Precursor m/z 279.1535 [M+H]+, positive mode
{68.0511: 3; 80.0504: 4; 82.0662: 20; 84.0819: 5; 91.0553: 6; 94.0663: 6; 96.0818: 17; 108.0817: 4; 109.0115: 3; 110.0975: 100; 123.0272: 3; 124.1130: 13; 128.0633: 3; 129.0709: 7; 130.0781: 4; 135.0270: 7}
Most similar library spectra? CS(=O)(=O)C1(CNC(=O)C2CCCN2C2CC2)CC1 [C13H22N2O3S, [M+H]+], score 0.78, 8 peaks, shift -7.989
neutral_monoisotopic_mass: 278.1453
Possible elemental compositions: C15H22N2OS (+3.4 ppm), C14H24ClFO2 (+4.8 ppm), C7H19ClN10 (-7.4 ppm), C8H19FN8S (+8.9 ppm); 18 CHNOPSFCl formulas within 10 ppm
Deduce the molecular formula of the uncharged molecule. C15H22N2OS
Which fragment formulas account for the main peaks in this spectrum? 135.0270 C8H7S+; 124.1130 C8H14N+; 110.0975 C7H12N+; 96.0818 C6H10N+; 94.0663 C6H8N+; 91.0553 C7H7+; 84.0819 C5H10N+; 82.0662 C5H8N+
What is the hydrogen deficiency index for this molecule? 6
Which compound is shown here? 2-{3-[(phenylsulfanyl)methyl]pyrrolidin-1-yl}butanamide
Assigned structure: CCC(C(N)=O)N1CCC(CSc2ccccc2)C1
MS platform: Bruker timsTOF Pro 2
CE: 60 eV
CCS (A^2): 164.5
